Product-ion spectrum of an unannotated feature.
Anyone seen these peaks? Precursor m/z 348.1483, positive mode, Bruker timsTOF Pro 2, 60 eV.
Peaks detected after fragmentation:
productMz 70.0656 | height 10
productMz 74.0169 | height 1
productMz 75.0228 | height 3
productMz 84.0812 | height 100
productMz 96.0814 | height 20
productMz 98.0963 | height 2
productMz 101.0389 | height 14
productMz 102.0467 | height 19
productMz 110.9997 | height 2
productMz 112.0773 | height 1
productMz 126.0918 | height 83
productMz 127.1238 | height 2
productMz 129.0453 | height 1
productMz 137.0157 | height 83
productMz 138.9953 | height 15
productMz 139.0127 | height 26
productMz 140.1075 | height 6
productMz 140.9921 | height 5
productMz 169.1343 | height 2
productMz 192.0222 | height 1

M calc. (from [M+H]+): 348.1483 - 1.0073 = 347.1410 Da
Against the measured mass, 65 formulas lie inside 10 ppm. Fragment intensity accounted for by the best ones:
C14H23FN3O4P 0.0 ppm, 86%
C15H23ClFN3O3 -0.5 ppm, 86%
C16H27ClNO3P -2.0 ppm, 86%
C18H22ClN3O2 +2.8 ppm, 90%
C17H22N3O3P +3.3 ppm, 86%
C18H22ClN3O2 (+2.8 ppm, RDBE 9) gives the best fit to the product ions.
How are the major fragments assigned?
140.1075 C8H14NO+, loss of C10H9ClN2O
126.0918 C7H12NO+, loss of C11H11ClN2O
96.0814 C6H10N+, loss of C12H13ClN2O2
84.0812 C5H10N+, loss of C13H13ClN2O2; tetrahydropyridinium (piperidine type)
70.0656 C4H8N+, loss of C14H15ClN2O2
Compound: CC(=O)N(C)C1CCN(Cc2ncc(-c3ccccc3Cl)o2)CC1; Formula: C18H22ClN3O2
